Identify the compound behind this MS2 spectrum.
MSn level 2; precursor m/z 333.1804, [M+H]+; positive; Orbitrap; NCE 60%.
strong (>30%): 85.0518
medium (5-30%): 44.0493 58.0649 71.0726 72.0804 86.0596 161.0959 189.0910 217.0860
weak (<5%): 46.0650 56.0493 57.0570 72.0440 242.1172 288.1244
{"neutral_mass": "332.1736", "precursor_ion": "C18H25N2O4+", "fragments": "217.0860 C13H13O3+; 85.0518 C4H7NO+; 58.0649 C3H8N+", "diagnostic_ions": "58.0649 = dimethyliminium", "formula": "C18H24N2O4", "rdbe": "8", "groups": "amide, tertiary amine, benzene ring", "smiles": "Cc1c(C)c2ccc(OCC(=O)NCCN(C)C)c(C)c2oc1=O"}
